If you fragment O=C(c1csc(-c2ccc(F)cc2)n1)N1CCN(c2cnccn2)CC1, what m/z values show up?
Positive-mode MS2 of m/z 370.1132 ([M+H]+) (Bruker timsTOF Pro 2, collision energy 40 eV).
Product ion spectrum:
STRONG (above 30% of base peak):
206.008 [C10H5FNOS+]
MEDIUM (5-30%):
134.041 / 178.013 [C9H5FNS+]
WEAK (below 5%):
205.024 [C10H6FN2S+] / 224.018 [C13H6NOS+] / 249.050 [C12H10FN2OS+]
Collision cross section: 181.6
